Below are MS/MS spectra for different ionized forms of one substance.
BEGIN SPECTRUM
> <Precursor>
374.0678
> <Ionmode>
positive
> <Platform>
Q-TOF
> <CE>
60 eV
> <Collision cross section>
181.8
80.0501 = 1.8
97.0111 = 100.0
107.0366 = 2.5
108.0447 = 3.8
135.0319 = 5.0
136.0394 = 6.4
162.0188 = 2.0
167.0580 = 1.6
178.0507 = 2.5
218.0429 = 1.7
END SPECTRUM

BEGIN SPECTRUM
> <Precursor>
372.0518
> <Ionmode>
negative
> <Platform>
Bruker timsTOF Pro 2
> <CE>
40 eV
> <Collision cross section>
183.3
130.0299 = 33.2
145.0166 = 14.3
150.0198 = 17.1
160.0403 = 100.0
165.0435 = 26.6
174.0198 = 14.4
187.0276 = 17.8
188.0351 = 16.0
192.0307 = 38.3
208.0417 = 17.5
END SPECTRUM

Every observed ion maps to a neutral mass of 373.0605 from 374.0678 as [M+H]+, 373.0591 from 372.0518 as [M-H]-.
What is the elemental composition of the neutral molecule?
C16H14F3NO4S
Fragment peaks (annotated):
from the [M+H]+ precursor, 136.0394 C7H6NO2+, 135.0319 C7H5NO2+, 97.0111 C5H5S+
Connectivity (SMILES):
COC(=O)c1ccc(NC(=O)Cc2ccsc2)c(OCC(F)(F)F)c1
